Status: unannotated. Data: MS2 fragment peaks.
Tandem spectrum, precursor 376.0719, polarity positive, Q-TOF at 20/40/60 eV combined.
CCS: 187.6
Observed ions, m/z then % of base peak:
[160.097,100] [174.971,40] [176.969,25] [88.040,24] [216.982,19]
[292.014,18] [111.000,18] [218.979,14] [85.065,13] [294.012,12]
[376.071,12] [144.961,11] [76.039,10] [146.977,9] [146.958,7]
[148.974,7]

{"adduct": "[M+H]+", "neutral_mass": "375.0640", "precursor_ion": "C16H20Cl2NO5+", "fragments": "292.014 C11H12Cl2NO4+; 216.982 C9H7Cl2O2+; 174.971 C7H5Cl2O+; 160.097 C7H14NO3+; 88.040 C3H6NO2+", "formula": "C16H19Cl2NO5", "rdbe": "7", "smiles": "C1(N(CC(=O)O)C(=O)CCOc2ccc(Cl)cc2Cl)CCOCC1", "name": "2-[3-(2,4-dichlorophenoxy)-N-(oxan-4-yl)propanamido]acetic acid"}
